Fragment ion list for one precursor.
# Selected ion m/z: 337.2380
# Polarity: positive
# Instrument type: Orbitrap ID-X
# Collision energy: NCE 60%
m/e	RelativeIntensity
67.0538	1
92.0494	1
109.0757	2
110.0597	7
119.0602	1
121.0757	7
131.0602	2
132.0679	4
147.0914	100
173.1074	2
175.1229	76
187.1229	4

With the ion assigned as [M+H]+, the free molecule has mass 337.2380 - 1.0073 = 336.2307.
With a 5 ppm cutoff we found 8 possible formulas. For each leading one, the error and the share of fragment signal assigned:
C11H26F2N10 -0.8 ppm, 5%
C20H32O4 +2.0 ppm, 1%
C21H28N4 -2.0 ppm, 97%
Fragments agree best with C21H28N4, which has 10 rings plus double bonds and a -2.0 ppm error.
Can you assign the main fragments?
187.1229 C12H15N2+, loss of C9H14N2
175.1229 C11H15N2+, loss of C10H14N2
147.0914 C9H11N2+, loss of C12H18N2
132.0679 C8H8N2+, loss of C13H21N2
121.0757 C7H9N2+, loss of C14H20N2
What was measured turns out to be c1ccc(N2CCN(Cc3cccnc3N3CCCCC3)CC2)cc1, i.e. C21H28N4.
